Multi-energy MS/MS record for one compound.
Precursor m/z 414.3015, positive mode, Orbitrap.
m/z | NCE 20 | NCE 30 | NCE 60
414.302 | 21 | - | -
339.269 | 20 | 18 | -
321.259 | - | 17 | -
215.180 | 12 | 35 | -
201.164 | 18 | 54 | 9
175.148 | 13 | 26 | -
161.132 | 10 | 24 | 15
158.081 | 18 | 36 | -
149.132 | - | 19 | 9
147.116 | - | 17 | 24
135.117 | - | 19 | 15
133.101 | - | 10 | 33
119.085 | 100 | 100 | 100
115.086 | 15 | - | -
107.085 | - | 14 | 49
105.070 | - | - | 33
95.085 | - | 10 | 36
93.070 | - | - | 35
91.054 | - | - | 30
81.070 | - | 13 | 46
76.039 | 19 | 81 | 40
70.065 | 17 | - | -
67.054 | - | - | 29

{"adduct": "[M+H-2H2O]+", "fragments": "339.269 C24H35O+; 321.259 C24H33+; 215.180 C16H23+; 201.164 C15H21+; 175.148 C13H19+; 161.132 C12H17+; 158.081 C7H12NO3+; 149.132 C11H17+", "formula": "C26H43NO5", "smiles": "CC(CCC(=O)NCC(=O)O)C1CCC2C3C(O)CC4CC(O)CCC4(C)C3CCC12C", "main_family": "Hominidae"}
